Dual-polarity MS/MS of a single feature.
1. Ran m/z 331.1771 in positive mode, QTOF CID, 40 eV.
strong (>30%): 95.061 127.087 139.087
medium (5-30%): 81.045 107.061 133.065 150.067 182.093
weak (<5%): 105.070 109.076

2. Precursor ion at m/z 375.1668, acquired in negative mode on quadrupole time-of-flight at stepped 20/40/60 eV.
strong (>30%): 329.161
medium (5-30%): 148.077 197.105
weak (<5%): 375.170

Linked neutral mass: 330.1698 from 331.1771 as [M+H]+; 330.1686 from 375.1668 as [M+HCOO]-
So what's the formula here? C17H22N4O3
Major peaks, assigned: from the [M+HCOO]- precursor, 329.161 C17H21N4O3-; 197.105 C8H13N4O2-; 148.077 C9H10NO-
What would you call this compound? 1-(3,4-dihydro-2H-1-benzopyran-3-yl)-3-{[1-(2-methoxyethyl)-1H-pyrazol-4-yl]methyl}urea
Inferred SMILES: COCCn1cc(CNC(=O)NC2COc3ccccc3C2)cn1
